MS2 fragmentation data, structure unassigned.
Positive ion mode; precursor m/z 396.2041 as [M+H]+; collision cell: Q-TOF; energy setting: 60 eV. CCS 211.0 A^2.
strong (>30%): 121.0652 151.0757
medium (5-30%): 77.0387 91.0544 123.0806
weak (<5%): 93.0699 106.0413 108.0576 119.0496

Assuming [M+H]+, what neutral mass results? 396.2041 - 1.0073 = 395.1968 Da.
Got 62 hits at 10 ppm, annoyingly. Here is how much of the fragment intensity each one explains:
C18H26FN5O4 -0.1 ppm, 100%
C19H30N3O4P -1.4 ppm, 100%
C21H25N5O3 +2.7 ppm, 100%
Result: C21H25N5O3 (+2.7 ppm, RDBE 12). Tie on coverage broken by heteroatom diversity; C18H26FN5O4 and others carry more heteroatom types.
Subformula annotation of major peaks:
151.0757 C9H11O2+, loss of C12H15N5O
123.0806 C8H11O+, loss of C13H15N5O2
121.0652 C8H9O+, loss of C13H17N5O2; methoxybenzyl
91.0544 C7H7+, loss of C14H19N5O3; benzyl/tropylium
77.0387 C6H5+, loss of C15H21N5O3; phenyl
Fragment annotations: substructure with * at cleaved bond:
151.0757 *Cc1ccc(OC)cc1OC
Identified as 1-[(2,4-dimethoxyphenyl)methyl]-N-methyl-N-(pyrrolidin-3-yl)-1H-pyrazolo[3,4-b]pyridine-5-carboxamide (C21H25N5O3); SMILES: O=C(c1cnc2c(cnn2Cc2ccc(OC)cc2OC)c1)N(C)C1CCNC1
